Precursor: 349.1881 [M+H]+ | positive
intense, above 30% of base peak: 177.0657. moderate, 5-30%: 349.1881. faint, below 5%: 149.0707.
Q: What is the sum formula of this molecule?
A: C17H24N4O4
Q: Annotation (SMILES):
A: CCOC(=O)N1CCC(NC(=O)Cn2nc(C3CC3)ccc2=O)CC1
Q: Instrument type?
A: Orbitrap ID-X
Q: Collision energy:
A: NCE 15%
